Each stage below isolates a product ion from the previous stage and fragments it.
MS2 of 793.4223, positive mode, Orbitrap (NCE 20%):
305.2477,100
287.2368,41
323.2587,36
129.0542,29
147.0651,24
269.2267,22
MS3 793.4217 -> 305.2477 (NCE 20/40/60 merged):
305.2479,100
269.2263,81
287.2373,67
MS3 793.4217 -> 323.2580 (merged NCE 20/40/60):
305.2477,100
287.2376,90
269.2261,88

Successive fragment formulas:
C38H65O17+ -(C18H32O15)-> C20H33O2+
C38H65O17+ -(C18H30O14)-> C20H35O3+
1. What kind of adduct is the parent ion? [M+H]+
2. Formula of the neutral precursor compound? C38H64O17
3. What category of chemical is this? Prenol lipids / Terpene glycosides
4. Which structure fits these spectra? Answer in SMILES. CC1OC(OC2C(CO)OC(OC3CCC4(C)C5CCC(C)(C(CO)OC6OC(CO)C(O)C(O)C6O)CC5=CCC4C3(C)C)C(O)C2O)C(O)C(O)C1O
